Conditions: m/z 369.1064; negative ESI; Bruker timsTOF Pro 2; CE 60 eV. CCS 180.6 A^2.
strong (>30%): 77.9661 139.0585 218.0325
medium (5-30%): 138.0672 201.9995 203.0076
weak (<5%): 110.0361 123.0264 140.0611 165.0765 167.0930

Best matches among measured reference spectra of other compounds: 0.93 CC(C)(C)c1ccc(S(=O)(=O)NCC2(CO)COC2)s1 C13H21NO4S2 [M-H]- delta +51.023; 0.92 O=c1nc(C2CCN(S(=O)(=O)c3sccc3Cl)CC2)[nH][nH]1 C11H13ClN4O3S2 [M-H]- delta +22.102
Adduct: [M-H]-
Calculate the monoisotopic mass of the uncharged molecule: 370.1133
Which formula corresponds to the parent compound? C15H22N4O3S2
Assign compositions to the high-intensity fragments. 218.0325 C8H12NO2S2-, 201.9995 C7H8NO2S2-, 139.0585 C8H11S-, 138.0672 C6H8N3O-, 77.9661 NO2S-
Please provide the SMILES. CC(C)(C)c1ccc(S(=O)(=O)N2CCC(c3nc(=O)[nH][nH]3)CC2)s1
